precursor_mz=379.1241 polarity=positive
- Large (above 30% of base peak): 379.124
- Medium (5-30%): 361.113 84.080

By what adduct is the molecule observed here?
[M+H]+
Provide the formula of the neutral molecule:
C17H16F6N2O
Substructure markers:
84.080 = tetrahydropyridinium (piperidine type)
Name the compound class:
Quinolines and derivatives / 4-quinolinemethanols
Structural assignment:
OC(c1cc(C(F)(F)F)nc2c(C(F)(F)F)cccc12)C1CCCCN1
Identity:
mefloquine
Which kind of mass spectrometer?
Orbitrap ID-X
Energy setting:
NCE 20
